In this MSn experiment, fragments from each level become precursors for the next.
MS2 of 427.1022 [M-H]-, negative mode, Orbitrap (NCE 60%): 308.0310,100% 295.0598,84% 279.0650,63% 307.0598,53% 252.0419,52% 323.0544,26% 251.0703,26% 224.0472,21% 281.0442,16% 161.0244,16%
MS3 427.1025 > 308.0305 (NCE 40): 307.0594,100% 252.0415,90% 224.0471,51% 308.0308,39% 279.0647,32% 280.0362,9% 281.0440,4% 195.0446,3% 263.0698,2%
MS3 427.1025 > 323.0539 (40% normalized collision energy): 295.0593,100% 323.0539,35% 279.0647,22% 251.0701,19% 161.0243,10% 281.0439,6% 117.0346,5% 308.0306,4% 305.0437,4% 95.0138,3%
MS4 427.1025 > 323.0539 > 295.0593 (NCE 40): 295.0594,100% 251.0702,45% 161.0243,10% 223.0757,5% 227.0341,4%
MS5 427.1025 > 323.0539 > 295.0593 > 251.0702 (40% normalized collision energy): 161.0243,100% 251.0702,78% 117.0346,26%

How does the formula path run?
C22H19O9- -(C5H11O3)-> C17H8O6-
C22H19O9- -(C4H8O3)-> C18H11O6- -(CO)-> C17H11O5- -(CO2)-> C16H11O3-
FORMULA: C22H20O9
SMILES: CC(C)(O)CC(O)c1ccc(O)c2c(=O)c3c(O)c4c(cc3oc12)OC1OC=CC41O
